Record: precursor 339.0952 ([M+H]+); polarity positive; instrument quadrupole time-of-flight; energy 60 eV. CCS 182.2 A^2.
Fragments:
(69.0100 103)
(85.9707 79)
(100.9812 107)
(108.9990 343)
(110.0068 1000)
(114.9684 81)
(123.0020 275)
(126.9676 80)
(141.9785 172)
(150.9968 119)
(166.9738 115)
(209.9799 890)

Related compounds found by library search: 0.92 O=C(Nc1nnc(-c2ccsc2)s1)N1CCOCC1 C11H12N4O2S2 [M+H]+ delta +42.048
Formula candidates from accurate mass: C14H18N4O2S2 (+2.4 ppm), C11H17ClF2N6S (-3.8 ppm), C12H22Cl2F2O4 (+4.7 ppm), C14H13ClF2N6 (+6.2 ppm); 101 CHNOPSFCl formulas within 10 ppm
Determine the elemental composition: C14H18N4O2S2
Which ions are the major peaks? 209.9799 C7H4N3OS2+; 166.9738 C6H3N2S2+; 69.0100 C2HN2O+
Enter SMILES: CCC1(C)CN(C(=O)Nc2nnc(-c3ccsc3)s2)CCO1
Chemical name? 2-ethyl-2-methyl-N-[5-(thiophen-3-yl)-1,3,4-thiadiazol-2-yl]morpholine-4-carboxamide
